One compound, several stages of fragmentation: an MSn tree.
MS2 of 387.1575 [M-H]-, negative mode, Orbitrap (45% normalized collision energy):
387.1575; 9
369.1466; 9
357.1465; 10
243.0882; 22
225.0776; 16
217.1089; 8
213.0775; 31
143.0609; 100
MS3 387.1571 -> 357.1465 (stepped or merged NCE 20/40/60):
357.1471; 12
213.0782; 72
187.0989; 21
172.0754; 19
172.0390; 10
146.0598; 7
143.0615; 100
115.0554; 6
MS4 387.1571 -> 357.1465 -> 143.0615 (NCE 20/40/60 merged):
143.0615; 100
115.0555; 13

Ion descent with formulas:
C21H19N6O2- -(CH2O)-> C20H17N6O- -(C11H10N4O)-> C9H7N2-
Formula: C21H20N6O2
Smiles: O=C(Nc1ccc2nc(N3CCOCC3)[nH]c2c1)c1cn[nH]c1-c1ccccc1
